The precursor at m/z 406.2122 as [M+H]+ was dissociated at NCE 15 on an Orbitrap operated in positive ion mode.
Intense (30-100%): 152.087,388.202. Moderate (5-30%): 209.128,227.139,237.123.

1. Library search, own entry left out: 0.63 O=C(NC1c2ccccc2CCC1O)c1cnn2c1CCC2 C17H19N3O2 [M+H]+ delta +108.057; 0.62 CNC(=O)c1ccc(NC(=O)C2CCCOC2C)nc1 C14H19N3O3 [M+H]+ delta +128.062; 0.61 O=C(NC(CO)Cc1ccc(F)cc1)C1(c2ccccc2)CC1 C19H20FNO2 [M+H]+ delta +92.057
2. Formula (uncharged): C21H28FN3O4
3. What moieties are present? amide, imide, alcohol, urea, benzene ring, aryl fluoride
4. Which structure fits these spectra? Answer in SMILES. CC1CC(C)CC2(C1)NC(=O)N(CC(=O)NC(C)C(O)c1ccc(F)cc1)C2=O
